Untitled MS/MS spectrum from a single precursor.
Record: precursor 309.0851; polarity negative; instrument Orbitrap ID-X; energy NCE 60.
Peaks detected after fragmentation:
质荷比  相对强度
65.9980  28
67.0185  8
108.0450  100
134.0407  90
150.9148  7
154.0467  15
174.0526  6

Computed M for [M-H]-: 309.0851 + 1.0073 = 310.0924
Elemental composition C15H13F3N2O2 (-1.7 ppm, RDBE 9), picked from 31 formulas within 5 ppm.
Going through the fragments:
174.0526 C8H7F3N-, loss of C7H5NO2
154.0467 C8H6F2N-, loss of C7H6FNO2
134.0407 C8H5FN-, loss of C7H7F2NO2
108.0450 C6H6NO-, loss of C9H6F3NO
65.9980 C3NO-, loss of C12H12F3NO
Annotation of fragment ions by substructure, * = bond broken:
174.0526 *Nc1ccc(C(F)(F)F)c(C)c1
108.0450 *C(C#N)=C(O)C1CC1
65.9980 *C(O)=C(*)C#N
The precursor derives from Laflunimus (C15H13F3N2O2), SMILES Cc1cc(NC(=O)C(C#N)=C(O)C2CC2)ccc1C(F)(F)F.
